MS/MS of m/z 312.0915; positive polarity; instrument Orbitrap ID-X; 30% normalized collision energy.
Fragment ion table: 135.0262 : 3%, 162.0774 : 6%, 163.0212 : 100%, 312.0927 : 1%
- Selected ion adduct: [M+H]+
- Write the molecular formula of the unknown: C15H13N5OS
- For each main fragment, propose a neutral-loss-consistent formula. 163.0212 C9H7OS+, 162.0774 C7H8N5+, 135.0262 C8H7S+
- Which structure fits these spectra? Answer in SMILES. Cn1ncc2c(NCc3cc(-c4ccoc4)cs3)ncnc21
